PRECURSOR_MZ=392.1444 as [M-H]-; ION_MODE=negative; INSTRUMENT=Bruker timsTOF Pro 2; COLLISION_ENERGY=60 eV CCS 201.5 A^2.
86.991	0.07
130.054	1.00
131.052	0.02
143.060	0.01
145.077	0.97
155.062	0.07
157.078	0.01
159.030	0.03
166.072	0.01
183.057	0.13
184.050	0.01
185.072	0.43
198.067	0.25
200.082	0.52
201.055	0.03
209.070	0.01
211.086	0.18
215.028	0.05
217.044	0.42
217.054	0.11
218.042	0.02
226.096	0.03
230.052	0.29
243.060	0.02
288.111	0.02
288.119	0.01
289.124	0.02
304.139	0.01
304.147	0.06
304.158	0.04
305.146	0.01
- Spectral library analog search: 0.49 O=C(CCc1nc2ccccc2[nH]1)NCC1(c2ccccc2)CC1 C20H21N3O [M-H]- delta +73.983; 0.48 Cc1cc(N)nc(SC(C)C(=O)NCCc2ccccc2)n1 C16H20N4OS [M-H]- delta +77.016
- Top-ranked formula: C22H23N3O2S
- Functional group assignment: amide; thioether; benzene ring; pyrimidine
- Structure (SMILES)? O=c1nc(SC(C)C(=O)NC(C)c2ccccc2)[nH]c(-c2ccccc2)c1C
